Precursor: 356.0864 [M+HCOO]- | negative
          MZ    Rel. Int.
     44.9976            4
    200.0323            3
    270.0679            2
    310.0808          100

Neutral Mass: 311.0882
Candidate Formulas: C14H12F3N3O2 (+0.1 ppm), C15H16F2NO2P (-1.5 ppm), C19H15ClFN (+1.6 ppm), C7H12F3N9S (-2.1 ppm); 26 CHNOPSFCl formulas within 5 ppm
Formula: C14H12F3N3O2
Fragments: 310.0808 C14H11F3N3O2-, 200.0323 C9H5F3NO-
Neutral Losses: CH2O2 (formic acid from the adduct) to 310.0808
Groups: amide; methoxy; benzene ring; pyrimidine; trifluoromethyl
Name: 2-METHOXY-N-{[2-(TRIFLUOROMETHYL)PHENYL]METHYL}PYRIMIDINE-5-CARBOXAMIDE
Smiles: COc1ncc(C(=O)NCc2ccccc2C(F)(F)F)cn1
Instrument: Orbitrap ID-X
Collision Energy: NCE 20
